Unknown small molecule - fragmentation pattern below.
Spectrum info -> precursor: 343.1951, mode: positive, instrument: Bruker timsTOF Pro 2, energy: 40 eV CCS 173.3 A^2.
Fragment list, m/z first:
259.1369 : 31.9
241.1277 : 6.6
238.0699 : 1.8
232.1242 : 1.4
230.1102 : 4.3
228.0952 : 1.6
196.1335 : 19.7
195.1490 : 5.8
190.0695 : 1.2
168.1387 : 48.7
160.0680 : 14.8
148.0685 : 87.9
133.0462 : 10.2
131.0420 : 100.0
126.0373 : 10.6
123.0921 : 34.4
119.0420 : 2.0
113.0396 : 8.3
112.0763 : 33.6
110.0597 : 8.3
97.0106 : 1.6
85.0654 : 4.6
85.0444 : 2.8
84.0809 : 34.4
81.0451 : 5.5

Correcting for [M+H]+, the parent compound comes out at 343.1951 - 1.0073 = 342.1878 Da.
Elemental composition C16H24F2N4O2 (+3.2 ppm, RDBE 6), picked from 38 formulas within 10 ppm.
Subformula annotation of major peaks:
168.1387 C10H18NO+, loss of C6H7F2N3O
148.0685 C5H8F2N3+, loss of C11H17NO2
131.0420 C5H5F2N2+, loss of C11H20N2O2
123.0921 C7H11N2+, loss of C9H14F2N2O2
84.0809 C5H10N+, loss of C11H15F2N3O2; tetrahydropyridinium (piperidine type)
Substructures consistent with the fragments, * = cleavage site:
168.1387 *C1CCCN(C(=O)C(C)(C)C)C1
148.0685 *NCc1nccn1C(F)F
131.0420 *Cc1nccn1C(F)F
84.0809 *C1CCCN(*)C1
Best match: N-{[1-(difluoromethyl)-1H-imidazol-2-yl]methyl}-1-(2,2-dimethylpropanoyl)piperidine-3-carboxamide (C16H24F2N4O2), SMILES CC(C)(C)C(=O)N1CCCC(C(=O)NCc2nccn2C(F)F)C1
